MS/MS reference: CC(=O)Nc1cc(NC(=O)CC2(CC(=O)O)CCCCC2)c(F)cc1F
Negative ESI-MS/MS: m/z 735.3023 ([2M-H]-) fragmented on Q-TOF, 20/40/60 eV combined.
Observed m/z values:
**30-100%** 367.1472
**5-30%** 185.0531
**0-5%** 137.0973; 181.0870; 303.1514
Collision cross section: 255.8
